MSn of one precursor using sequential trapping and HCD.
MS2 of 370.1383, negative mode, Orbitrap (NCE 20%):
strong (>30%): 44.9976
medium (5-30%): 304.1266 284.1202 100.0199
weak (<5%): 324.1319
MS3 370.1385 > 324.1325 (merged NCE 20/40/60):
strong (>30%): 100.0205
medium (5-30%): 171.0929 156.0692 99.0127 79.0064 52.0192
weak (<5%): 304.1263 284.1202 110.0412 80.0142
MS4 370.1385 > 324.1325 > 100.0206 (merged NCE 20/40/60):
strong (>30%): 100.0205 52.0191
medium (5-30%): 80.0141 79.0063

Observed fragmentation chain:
C17H19F3N3O3- -(CH2O2)-> C16H17F3N3O- -(C12H14F2N2)-> C4H3FNO-
- Adduct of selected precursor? [M+HCOO]-
- Give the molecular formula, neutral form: C16H18F3N3O
- What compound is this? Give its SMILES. Cn1nccc1-c1ccc(CCNC(=O)CCC(F)(F)F)cc1
